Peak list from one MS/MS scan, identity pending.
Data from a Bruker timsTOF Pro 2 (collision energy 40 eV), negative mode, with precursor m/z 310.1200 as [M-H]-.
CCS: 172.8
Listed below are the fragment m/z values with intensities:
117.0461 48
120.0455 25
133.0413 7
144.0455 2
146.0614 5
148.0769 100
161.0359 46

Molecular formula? C17H17N3O3
Structural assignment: O=C(NCC(=O)N1CCCc2cccc(O)c21)c1cccnc1
